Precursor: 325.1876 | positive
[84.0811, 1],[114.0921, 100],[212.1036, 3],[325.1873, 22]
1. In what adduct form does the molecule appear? [M+H]+
2. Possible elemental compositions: C15H24N4O4 (+1.8 ppm), C13H26F2N4OS (+2.4 ppm), C13H21FN8O (-5.9 ppm); 25 CHNOPSFCl formulas within 10 ppm
3. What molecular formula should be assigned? C15H24N4O4
4. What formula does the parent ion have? C15H25N4O4+
5. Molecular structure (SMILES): CCc1noc(COC2CN(C(=O)C3COCCN3CC)C2)n1
6. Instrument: Bruker timsTOF Pro 2
7. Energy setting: 20 eV
8. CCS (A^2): 176.4
